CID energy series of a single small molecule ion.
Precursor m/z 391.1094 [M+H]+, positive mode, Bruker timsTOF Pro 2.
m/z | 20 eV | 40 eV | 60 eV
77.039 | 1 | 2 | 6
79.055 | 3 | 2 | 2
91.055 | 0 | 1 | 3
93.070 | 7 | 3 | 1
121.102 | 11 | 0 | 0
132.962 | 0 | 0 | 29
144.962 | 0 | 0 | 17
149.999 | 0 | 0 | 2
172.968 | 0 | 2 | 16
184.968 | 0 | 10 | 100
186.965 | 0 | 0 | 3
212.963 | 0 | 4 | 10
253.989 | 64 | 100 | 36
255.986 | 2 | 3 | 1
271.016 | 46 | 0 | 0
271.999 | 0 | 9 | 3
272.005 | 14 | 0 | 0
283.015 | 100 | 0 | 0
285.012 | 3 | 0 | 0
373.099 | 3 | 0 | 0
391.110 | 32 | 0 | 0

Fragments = 283.015 C11H9Cl2N4O+; 271.016 C10H9Cl2N4O+; 253.989 C10H6Cl2N3O+; 144.962 C6H3Cl2+; 121.102 C9H13+
Formula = C19H20Cl2N4O
Smiles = Cc1nc(C(=O)N2CC(C3CC3)C2C2CC2)nn1-c1c(Cl)cccc1Cl
